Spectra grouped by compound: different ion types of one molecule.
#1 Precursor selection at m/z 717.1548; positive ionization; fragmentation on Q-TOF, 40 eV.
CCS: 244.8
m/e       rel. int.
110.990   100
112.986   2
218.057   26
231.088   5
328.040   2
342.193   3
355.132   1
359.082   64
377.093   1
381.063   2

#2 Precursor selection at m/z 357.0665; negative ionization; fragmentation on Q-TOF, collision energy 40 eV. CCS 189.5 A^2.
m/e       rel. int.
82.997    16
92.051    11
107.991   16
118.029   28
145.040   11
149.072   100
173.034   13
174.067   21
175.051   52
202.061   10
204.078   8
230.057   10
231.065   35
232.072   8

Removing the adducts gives 358.0738 from 717.1548 as [2M+H]+; 358.0738 from 357.0665 as [M-H]-.
Formula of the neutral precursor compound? C16H14N4O4S
Product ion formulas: from the [2M+H]+ precursor, 231.088 C11H11N4O2+; 218.057 C10H8N3O3+
Top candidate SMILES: CNC(=O)c1cccc(NC(=O)Cn2nc(-c3cccs3)oc2=O)c1
Known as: N-methyl-3-{2-[2-oxo-5-(thiophen-2-yl)-2,3-dihydro-1,3,4-oxadiazol-3-yl]acetamido}benzamide
